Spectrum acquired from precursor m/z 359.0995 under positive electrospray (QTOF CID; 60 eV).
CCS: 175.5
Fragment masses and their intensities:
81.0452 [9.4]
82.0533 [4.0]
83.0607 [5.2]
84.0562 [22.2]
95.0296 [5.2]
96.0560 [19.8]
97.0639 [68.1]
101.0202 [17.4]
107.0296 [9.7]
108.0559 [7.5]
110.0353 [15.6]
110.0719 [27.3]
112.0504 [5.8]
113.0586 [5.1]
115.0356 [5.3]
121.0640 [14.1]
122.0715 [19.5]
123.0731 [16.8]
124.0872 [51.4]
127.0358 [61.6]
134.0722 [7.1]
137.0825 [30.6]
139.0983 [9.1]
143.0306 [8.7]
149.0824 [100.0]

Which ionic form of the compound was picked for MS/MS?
[M+H]+
What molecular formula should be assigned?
C14H16F2N4O3S
Assign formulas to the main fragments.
149.0824 C7H9N4+; 137.0825 C6H9N4+; 127.0358 C7H5F2+; 124.0872 C6H10N3+; 84.0562 C3H6N3+
Identify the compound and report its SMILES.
Cc1n[nH]c(C2OCCC2NS(=O)(=O)c2ccc(C)c(F)c2F)n1
